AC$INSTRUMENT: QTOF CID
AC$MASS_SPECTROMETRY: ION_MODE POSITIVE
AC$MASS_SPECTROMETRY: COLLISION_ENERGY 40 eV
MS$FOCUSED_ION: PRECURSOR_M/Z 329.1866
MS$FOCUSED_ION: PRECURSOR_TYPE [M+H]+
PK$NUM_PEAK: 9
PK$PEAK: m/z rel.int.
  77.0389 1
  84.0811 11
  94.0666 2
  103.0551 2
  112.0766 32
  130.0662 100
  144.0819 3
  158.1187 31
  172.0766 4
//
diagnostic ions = 130.0662 = indolylmethyl (quinolinium); 84.0811 = tetrahydropyridinium (piperidine type)
formula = C19H24N2O3
smiles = CCOC(=O)C1CCN(C(=O)CCc2c[nH]c3ccccc23)CC1
